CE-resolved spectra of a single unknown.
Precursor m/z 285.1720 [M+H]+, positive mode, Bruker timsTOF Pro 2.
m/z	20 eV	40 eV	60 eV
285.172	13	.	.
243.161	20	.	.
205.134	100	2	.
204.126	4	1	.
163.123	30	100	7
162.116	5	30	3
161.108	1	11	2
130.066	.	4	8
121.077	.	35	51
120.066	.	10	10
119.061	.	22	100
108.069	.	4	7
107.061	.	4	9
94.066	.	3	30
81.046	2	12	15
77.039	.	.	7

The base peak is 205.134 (C12H17N2O+) when the collision energy is low and 119.061 (C7H7N2+) when it is high.
FRAGMENTS: 243.161 C14H19N4+; 205.134 C12H17N2O+; 163.123 C10H15N2+; 162.116 C10H14N2+; 161.108 C10H13N2+; 121.077 C7H9N2+; 119.061 C7H7N2+; 94.066 C6H8N+
FORMULA: C16H20N4O
SMILES: CC(=O)N1CC(C)CN(Cc2cc[nH]n2)c2ccccc21
